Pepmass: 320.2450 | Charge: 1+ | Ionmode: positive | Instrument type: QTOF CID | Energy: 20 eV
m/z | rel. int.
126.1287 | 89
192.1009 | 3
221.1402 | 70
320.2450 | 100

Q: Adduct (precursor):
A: [M+H]+
Q: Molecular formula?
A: C17H29N5O
Q: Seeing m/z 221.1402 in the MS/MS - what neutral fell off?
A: C6H13N
Q: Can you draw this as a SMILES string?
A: COc1cncc(N2CCN(CCN3CCC(C)CC3)CC2)n1
